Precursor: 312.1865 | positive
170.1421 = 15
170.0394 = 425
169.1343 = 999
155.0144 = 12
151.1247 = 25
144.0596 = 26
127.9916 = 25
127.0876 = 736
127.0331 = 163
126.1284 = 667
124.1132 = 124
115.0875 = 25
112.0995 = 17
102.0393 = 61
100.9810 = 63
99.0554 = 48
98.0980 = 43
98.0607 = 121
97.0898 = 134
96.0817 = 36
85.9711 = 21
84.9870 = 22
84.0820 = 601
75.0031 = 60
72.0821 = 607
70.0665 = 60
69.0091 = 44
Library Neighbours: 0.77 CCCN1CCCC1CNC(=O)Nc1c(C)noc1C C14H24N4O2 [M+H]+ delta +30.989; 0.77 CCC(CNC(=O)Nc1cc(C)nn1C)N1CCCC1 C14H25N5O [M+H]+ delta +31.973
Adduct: [M+H]+
Neutral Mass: 311.1780
Formula: C14H25N5OS
Precursor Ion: C14H26N5OS+
Fragments: 169.1343 C9H17N2O+, 127.0876 C6H11N2O+, 126.1284 C8H16N+, 84.0820 C5H10N+, 72.0821 C4H10N+
Name: 3-[5-(propan-2-yl)-1,3,4-thiadiazol-2-yl]-1-[2-(pyrrolidin-1-yl)butyl]urea
Smiles: CCC(CNC(=O)Nc1nnc(C(C)C)s1)N1CCCC1
Instrument: Bruker timsTOF Pro 2
Collision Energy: 60 eV
Ccs: 178.2
